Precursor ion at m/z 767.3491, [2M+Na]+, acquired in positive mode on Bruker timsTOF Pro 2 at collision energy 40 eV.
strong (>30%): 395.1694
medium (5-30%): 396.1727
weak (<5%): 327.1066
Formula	C19H24N4O4
Smiles	COC1CC(c2nnc(C)o2)N(C(=O)c2ccc(OC3CCCC3)nc2)C1
